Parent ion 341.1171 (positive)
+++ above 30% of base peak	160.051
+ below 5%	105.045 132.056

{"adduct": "[M+H]+", "formula": "C18H17ClN4O", "fragments": "160.051 C8H6N3O+; 132.056 C7H6N3+", "smiles": "Cc1ccn2ncc(C(=O)NC3CC(c4cccc(Cl)c4)C3)c2n1", "instrument": "Bruker timsTOF Pro 2", "collision_energy": "40 eV", "ccs": "189.0"}
